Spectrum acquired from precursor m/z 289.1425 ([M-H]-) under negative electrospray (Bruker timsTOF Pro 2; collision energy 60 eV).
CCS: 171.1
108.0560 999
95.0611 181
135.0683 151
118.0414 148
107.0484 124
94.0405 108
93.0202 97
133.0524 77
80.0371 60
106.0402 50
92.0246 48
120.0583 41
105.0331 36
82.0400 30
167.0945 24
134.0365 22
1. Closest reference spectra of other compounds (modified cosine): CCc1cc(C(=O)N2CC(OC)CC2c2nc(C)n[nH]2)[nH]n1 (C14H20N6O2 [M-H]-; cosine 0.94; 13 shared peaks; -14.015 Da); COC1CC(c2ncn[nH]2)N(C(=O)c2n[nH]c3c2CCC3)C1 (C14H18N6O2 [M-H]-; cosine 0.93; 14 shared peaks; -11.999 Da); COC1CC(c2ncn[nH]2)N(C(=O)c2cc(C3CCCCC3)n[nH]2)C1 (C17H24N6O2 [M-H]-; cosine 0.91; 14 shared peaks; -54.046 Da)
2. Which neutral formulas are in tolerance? C13H18N6O2 (+2.2 ppm), C12H22N2O6 (+6.9 ppm), C13H20F6 (+9.8 ppm); 22 CHNOPSFCl formulas within 10 ppm
3. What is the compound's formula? C13H18N6O2
4. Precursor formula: C13H17N6O2-
5. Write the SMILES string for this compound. O=C(c1cc(CC)n[nH]1)N1CC(OC)CC1c1ncn[nH]1
